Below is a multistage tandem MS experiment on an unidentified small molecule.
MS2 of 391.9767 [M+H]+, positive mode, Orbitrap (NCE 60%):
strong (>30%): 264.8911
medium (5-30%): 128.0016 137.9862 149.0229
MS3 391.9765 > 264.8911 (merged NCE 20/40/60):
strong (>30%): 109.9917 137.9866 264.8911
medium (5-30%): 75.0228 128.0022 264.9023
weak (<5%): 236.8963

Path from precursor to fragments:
C11H12ClIN5O+ -(C4H9N5)-> C7H3ClIO+
Question: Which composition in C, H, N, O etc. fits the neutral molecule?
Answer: C11H11ClIN5O
Question: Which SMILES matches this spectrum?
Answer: CCCn1nnc(NC(=O)c2cc(I)ccc2Cl)n1
